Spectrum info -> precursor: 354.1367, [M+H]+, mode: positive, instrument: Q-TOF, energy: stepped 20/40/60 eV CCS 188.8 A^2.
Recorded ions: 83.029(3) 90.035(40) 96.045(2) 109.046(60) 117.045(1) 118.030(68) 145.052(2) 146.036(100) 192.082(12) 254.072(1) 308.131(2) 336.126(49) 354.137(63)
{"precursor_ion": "C18H17FN5O2+", "fragments": "336.126 C18H15FN5O+; 192.082 C11H11FNO+; 109.046 C7H6F+", "neutral_losses": "H2O (water) to 336.126", "diagnostic_ions": "109.046 = fluorobenzyl", "formula": "C18H16FN5O2", "rdbe": "13", "groups": "amide; lactam; benzene ring; aryl fluoride", "smiles": "C1(NC(=O)c2ccc3[nH]nnc3c2)CCN(Cc2ccc(F)cc2)C1=O"}
